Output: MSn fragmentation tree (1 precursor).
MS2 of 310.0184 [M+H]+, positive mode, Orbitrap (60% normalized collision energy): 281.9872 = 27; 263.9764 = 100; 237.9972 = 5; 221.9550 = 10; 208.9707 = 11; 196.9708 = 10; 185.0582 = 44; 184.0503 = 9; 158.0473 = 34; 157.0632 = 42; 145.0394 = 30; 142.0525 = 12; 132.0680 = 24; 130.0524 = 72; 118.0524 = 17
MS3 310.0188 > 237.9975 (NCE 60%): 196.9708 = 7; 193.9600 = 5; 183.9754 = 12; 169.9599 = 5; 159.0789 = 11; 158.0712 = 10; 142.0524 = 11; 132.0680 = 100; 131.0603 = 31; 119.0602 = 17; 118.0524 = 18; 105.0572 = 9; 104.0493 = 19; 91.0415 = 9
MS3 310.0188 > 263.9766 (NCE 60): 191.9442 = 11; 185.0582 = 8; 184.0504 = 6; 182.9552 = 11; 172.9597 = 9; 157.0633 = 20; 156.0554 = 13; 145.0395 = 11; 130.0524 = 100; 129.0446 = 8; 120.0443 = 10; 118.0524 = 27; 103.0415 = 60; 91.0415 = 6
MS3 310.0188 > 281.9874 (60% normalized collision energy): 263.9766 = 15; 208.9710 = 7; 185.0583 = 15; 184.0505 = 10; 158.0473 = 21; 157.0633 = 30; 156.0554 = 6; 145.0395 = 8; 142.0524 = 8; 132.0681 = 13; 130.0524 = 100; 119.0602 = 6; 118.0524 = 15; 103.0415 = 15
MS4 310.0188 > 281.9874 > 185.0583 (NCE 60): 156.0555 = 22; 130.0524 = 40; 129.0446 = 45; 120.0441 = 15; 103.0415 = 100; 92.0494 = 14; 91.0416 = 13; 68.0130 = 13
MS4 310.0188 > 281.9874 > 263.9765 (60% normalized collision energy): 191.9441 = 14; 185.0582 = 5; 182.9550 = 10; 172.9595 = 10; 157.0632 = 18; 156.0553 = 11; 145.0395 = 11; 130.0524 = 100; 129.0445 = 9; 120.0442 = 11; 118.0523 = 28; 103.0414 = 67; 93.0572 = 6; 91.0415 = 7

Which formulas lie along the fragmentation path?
C12H13BrN3O2+ -(C3H4O2)-> C9H9BrN3+
C12H13BrN3O2+ -(C2H6O)-> C10H7BrN3O+
C12H13BrN3O2+ -(C2H4)-> C10H9BrN3O2+ -(BrH2O)-> C10H7N3O+
C12H13BrN3O2+ -(C2H4)-> C10H9BrN3O2+ -(H2O)-> C10H7BrN3O+
MolecularFormula: C12H12BrN3O2
Assigned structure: CCOC(=O)c1cnn(-c2cccc(Br)c2)c1N
